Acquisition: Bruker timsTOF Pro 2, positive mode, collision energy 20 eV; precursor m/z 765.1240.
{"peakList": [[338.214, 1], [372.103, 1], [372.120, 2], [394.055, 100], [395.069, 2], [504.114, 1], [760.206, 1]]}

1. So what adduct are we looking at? [2M+Na]+
2. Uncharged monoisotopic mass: 371.0664
3. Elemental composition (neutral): C14H12F3N5O2S
4. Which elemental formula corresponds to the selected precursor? C28H24F6N10NaO4S2+
